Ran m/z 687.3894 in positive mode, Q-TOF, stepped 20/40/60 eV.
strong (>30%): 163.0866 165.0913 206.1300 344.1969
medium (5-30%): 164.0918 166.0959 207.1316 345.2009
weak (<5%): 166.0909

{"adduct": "[2M+H]+", "formula": "C19H25N3O3", "fragments": "344.1969 C19H26N3O3+; 206.1300 C11H16N3O+; 165.0913 C10H13O2+; 163.0866 C9H11N2O+", "rdbe": "9", "smiles": "COc1ccc(C(C)NC(=O)NCCc2ccc(C)nc2)c(OC)c1"}
